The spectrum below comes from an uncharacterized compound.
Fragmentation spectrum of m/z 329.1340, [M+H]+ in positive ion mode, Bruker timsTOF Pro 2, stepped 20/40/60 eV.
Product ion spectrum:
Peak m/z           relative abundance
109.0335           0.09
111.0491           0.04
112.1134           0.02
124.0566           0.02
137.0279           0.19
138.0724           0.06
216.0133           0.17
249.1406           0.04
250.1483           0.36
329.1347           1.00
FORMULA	C15H21FN2O3S
GROUPS	amide, aniline nitrogen, sulfonamide, benzene ring, aryl fluoride
SMILES	CC1CCCN(C(=O)c2ccc(F)c(NS(C)(=O)=O)c2)CC1
